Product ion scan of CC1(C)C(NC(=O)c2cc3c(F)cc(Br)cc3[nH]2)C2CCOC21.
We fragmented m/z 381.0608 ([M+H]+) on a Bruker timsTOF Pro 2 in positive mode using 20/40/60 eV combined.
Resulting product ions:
79.0551;0.050
83.0499;0.048 [C5H7O+]
91.0548;0.052
95.0860;0.067 [C7H11+]
97.0652;0.065 [C6H9O+]
107.0862;0.075
124.1127;0.030 [C8H14N+]
125.0968;0.721 [C8H13O+]
142.1233;0.249 [C8H16NO+]
184.9402;0.441
211.9512;0.303 [C8H4BrFN+]
239.9461;1.000 [C9H4BrFNO+]
256.9727;0.026 [C9H7BrFN2O+]
381.0612;0.971 [C17H19BrFN2O2+]
CCS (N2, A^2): 182.9
